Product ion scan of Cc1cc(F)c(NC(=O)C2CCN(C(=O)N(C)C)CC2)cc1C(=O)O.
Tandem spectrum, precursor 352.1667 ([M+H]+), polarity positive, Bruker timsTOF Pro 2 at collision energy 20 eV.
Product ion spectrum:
strong (>30%): 112.0762 [C6H10NO+] 183.1133 [C9H15N2O2+] 307.1093 [C15H16FN2O4+] 352.1673 [C17H23FN3O4+]
medium (5-30%): 84.0815 [C5H10N+] 155.1184 [C8H15N2O+] 220.0769 [C12H11FNO2+] 263.1194 [C14H16FN2O2+] 264.1093 279.1144 [C14H16FN2O3+] 314.1504 [C17H20N3O3+]
weak (<5%): 72.0450 [C3H6NO+] 110.0604 [C6H8NO+] 152.0510 [C8H7FNO+] 243.1131 [C14H15N2O2+]
CCS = 183.7
